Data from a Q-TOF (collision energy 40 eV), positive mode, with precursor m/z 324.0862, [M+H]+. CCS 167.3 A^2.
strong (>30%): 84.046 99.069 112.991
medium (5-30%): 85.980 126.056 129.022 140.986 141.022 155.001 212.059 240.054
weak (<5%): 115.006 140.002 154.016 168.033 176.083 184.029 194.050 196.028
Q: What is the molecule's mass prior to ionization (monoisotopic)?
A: 323.0785
Q: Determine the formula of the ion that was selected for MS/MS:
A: C13H15ClN5O3+
Q: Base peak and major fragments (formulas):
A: 240.054 C10H11ClN3O2+, 212.059 C9H11ClN3O+, 155.001 C6H4ClN2O+, 140.986 C5H2ClN2O+, 126.056 C6H8NO2+, 115.006 C4H4ClN2+, 112.991 C4H2ClN2+, 84.046 C4H6NO+
Q: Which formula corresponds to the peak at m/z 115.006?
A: C4H4ClN2+
Q: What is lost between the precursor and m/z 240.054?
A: C3H4N2O
Q: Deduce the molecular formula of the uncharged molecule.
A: C13H14ClN5O3
Q: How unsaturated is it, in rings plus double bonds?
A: 9
Q: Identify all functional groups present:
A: amide; morpholine; pyrimidine; aryl chloride
Q: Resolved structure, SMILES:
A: Cc1noc(C2C(C)OCCN2C(=O)c2ncncc2Cl)n1
Q: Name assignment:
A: (2R,3S)-4-(5-chloropyrimidine-4-carbonyl)-2-methyl-3-(3-methyl-1,2,4-oxadiazol-5-yl)morpholine
